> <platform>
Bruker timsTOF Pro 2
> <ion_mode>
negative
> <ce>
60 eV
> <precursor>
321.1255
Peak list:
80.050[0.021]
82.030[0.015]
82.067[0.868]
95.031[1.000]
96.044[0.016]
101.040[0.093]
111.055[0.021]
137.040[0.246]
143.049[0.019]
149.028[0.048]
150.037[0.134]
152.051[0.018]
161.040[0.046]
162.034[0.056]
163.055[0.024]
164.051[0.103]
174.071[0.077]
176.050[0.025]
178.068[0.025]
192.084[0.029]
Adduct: [M-H]-
Formula: C16H19FN2O4
Smiles: O=C(c1ccc(F)cc1)N1CCN(C2(C(=O)O)CCOC2)CC1
